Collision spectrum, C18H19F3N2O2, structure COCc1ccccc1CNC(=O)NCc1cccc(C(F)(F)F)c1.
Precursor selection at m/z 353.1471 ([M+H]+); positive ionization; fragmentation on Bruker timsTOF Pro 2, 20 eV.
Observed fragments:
(105.070 57);
(120.081 1000);
(146.061 31);
(152.106 36);
(159.042 27);
(176.069 51);
(178.087 25);
(321.122 530)
Ion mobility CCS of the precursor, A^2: 176.3
